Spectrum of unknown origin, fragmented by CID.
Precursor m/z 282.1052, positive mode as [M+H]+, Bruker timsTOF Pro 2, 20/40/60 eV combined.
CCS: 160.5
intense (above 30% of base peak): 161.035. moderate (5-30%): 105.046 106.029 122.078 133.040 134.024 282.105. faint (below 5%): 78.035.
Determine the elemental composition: C13H13F2N3O2
Substructures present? amide, furan, pyrazole
Q: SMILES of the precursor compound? O=C(c1cc(-c2ccoc2)n[nH]1)N1CC(CC(F)F)C1
